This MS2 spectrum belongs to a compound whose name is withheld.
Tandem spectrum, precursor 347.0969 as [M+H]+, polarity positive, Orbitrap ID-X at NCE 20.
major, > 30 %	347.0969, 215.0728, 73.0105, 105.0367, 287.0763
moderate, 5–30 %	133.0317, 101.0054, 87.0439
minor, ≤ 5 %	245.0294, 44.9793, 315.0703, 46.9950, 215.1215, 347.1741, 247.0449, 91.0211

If [M+H]+ is correct, the neutral compound is 347.0969 - 1.0073 = 346.0896 Da.
Accurate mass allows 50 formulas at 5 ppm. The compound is C16H15FN4O2S (-1.0 ppm, 11 rings plus double bonds).
Diagnostic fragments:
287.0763 C14H12FN4S+, loss of C2H4O2
215.0728 C11H8FN4+, loss of C5H8O2S
133.0317 C5H9O2S+, loss of C11H7FN4
105.0367 C4H9OS+, loss of C12H7FN4O
101.0054 C4H5OS+, loss of C12H11FN4O
87.0439 C4H7O2+, loss of C12H9FN4S
73.0105 C3H5S+, loss of C13H11FN4O2
All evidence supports C16H15FN4O2S with the connectivity c1cc2nnc(-c3cccc(F)c3)n2nc1SC(CC)C(=O)OC.
